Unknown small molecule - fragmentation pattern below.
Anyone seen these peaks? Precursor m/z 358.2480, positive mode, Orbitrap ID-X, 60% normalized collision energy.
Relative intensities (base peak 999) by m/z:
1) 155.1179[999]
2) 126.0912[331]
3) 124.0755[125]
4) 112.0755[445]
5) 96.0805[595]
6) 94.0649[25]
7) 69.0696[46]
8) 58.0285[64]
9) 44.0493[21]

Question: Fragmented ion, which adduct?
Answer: [M+H]+
Question: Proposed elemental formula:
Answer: C21H31N3O2
Question: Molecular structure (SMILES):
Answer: CNC(=O)C1CCN(CC(=O)N2CCC(Cc3ccccc3)CC2)CC1
